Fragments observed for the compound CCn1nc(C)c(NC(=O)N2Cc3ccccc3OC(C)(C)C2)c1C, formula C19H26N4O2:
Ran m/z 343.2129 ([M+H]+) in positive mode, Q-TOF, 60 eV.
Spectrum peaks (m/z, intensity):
small	69.045	97.040	107.050	111.056	136.051	137.059
medium	95.061	96.068	110.072	121.040	123.045
large	138.067	166.098
Collision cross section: 185.0
